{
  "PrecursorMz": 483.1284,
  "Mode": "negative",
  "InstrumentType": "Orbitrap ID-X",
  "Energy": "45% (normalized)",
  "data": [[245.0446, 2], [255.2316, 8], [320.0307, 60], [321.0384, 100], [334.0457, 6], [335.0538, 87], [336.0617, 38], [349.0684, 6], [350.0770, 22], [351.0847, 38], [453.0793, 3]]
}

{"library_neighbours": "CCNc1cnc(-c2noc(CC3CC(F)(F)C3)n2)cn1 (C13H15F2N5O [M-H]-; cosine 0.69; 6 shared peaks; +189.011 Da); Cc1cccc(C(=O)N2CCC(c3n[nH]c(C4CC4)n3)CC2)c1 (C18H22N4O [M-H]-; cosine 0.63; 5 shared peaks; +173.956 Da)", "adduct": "[M-H]-", "formula": "C25H24O10", "fragments": "351.0847 C20H15O6-, 350.0770 C20H14O6-, 336.0617 C19H12O6-, 335.0538 C19H11O6-, 321.0384 C18H9O6-", "smiles": "COc1c(-c2ccc(O)cc2)cc(OC)c2c1oc1cc(O)c(OC3OC(CO)C(O)C3O)cc12"}
